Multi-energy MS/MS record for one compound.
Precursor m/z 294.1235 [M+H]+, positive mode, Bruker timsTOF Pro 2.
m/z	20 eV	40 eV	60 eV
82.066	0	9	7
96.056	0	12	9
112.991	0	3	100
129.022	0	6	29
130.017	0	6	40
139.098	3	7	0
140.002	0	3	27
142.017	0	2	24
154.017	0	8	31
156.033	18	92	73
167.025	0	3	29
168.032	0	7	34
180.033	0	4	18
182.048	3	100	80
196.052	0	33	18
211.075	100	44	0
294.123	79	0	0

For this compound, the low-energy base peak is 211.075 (C9H12ClN4+) and the high-energy base peak is 112.991 (C4H2ClN2+).
Fragments: 211.075 C9H12ClN4+; 196.052 C8H9ClN4+; 182.048 C8H9ClN3+; 180.033 C8H7ClN3+; 168.032 C7H7ClN3+; 167.025 C7H6ClN3+; 156.033 C6H7ClN3+; 154.017 C6H5ClN3+
Formula: C12H16ClN7
Smiles: Cc1nc(CN2CCN(c3ncc(Cl)cn3)CC2)n[nH]1
